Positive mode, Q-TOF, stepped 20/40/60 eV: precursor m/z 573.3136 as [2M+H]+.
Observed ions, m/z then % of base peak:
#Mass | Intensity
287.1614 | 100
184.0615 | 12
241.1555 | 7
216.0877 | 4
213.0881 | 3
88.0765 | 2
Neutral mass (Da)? 286.1529. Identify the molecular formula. C13H22N2O5. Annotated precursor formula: C26H45N4O10+. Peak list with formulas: 287.1614 C13H23N2O5+, 241.1555 C12H21N2O3+, 216.0877 C9H14NO5+, 213.0881 C9H13N2O4+, 184.0615 C8H10NO4+. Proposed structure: O(C)CCC(NC(=O)C1CC(=O)N(C(C)C)C1)C(=O)O.
